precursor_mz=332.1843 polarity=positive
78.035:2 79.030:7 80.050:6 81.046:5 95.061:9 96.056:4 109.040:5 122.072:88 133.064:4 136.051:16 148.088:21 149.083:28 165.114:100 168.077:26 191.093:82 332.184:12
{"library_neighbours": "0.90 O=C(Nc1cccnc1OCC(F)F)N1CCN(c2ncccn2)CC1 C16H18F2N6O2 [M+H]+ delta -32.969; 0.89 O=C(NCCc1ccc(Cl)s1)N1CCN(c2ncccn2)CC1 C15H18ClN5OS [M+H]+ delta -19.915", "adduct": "[M+H]+", "neutral_mass": "331.1757", "formula": "C15H21N7O2", "fragments": "191.093 C9H11N4O+, 168.077 C7H10N3O2+, 165.114 C8H13N4+, 149.083 C7H9N4+, 122.072 C6H8N3+", "rdbe": "9", "smiles": "COCCn1cc(NC(=O)N2CCN(c3ncccn3)CC2)cn1", "instrument": "Bruker timsTOF Pro 2", "collision_energy": "stepped 20/40/60 eV", "ccs": "187.6"}
